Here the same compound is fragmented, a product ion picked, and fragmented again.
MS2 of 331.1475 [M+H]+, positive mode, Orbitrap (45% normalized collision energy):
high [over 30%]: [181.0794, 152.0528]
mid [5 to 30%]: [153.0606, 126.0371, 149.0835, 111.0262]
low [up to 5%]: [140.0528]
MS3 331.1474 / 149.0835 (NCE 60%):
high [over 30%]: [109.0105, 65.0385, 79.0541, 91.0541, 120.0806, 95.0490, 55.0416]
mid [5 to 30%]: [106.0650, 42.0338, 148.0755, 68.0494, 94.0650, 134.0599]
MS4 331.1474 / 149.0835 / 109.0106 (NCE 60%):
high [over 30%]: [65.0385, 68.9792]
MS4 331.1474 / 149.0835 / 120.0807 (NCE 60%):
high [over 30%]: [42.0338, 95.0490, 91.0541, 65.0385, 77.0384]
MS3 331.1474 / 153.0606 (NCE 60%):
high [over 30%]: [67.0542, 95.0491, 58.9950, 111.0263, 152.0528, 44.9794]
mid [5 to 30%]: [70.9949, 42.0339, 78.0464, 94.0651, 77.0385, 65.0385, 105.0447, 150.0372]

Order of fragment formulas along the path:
C18H23N2O2S+, minus C9H12NOS gives C9H11NO+, minus CHO gives C8H10N+
C18H23N2O2S+, minus C10H12NO2 gives C8H11NS+
Formula	C18H22N2O2S
Smiles	Cc1cccc(OCC(=O)N(C)C2CCCc3nc(C)sc32)c1
